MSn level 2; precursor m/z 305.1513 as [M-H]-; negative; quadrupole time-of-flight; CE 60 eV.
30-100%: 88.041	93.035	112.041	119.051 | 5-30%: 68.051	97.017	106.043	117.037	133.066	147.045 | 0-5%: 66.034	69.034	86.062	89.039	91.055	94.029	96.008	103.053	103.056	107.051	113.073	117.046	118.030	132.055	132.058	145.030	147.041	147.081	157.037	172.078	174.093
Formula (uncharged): C16H22N2O4. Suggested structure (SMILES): CC(NC(=O)CCc1ccccc1O)C(=O)N1CCOCC1.
